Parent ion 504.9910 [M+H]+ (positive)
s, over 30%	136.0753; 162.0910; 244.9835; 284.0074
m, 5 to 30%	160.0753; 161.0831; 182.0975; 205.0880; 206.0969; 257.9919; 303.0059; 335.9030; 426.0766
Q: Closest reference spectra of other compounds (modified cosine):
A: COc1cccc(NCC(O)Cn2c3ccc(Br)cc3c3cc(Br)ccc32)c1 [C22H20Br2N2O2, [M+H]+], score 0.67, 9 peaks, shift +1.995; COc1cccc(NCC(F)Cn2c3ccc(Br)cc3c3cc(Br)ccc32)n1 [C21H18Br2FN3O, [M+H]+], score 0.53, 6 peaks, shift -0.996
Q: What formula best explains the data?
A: C22H19Br2FN2O
Q: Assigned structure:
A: COc1cccc(NCC(F)Cn2c3ccc(Br)cc3c3cc(Br)ccc32)c1
Q: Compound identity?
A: P7C3-A20
Q: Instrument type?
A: Orbitrap ID-X
Q: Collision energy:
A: NCE 30
